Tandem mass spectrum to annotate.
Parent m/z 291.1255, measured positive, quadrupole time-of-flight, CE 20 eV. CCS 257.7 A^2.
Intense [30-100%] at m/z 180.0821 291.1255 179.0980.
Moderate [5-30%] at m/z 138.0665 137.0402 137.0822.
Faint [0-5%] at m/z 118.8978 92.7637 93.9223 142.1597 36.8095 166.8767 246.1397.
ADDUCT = [M+H]+
NEUTRAL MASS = 290.1179
PRECURSOR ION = C14H16FN4O2+
FRAGMENTS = 180.0821 C10H11FNO+, 179.0980 C10H12FN2+, 138.0665 C6H8N3O+, 137.0822 C6H9N4+, 137.0402 C8H6FO+
FORMULA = C14H15FN4O2
RDBE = 9
GROUPS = amide; benzene ring; pyrazole; aryl fluoride
SMILES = Cc1ccc(F)c(C(=O)NCCNC(=O)c2ccn[nH]2)c1
